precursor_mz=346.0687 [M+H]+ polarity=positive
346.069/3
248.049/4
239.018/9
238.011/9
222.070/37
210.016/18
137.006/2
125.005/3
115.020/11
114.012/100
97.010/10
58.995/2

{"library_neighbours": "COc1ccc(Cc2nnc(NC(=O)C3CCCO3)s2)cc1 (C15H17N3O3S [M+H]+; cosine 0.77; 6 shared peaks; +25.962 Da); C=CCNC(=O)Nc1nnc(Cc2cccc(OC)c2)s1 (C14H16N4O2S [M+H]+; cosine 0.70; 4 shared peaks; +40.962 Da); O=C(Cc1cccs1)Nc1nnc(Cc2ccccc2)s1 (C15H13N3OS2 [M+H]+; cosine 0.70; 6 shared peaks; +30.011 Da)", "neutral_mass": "345.0606", "formula": "C16H15N3O2S2", "groups": "amide, benzene ring, thiophene", "smiles": "Cc1ccc(OCc2nnc(NC(=O)Cc3cccs3)s2)cc1", "instrument": "Orbitrap ID-X", "collision_energy": "NCE 30"}
